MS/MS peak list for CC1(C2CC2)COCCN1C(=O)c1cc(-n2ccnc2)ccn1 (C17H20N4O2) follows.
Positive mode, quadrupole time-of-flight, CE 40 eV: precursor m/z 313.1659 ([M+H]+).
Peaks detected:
5-30%: 134.0478 [C7H6N2O+] 171.0669 [C9H7N4+] 233.1039 [C11H13N4O2+]
>30%: 144.0560 [C8H6N3+] 145.0636 146.0714 [C8H8N3+] 148.0635 [C8H8N2O+] 159.0794 215.0931 [C11H11N4O+] 231.0881 [C11H11N4O2+] 313.1661 [C17H21N4O2+]
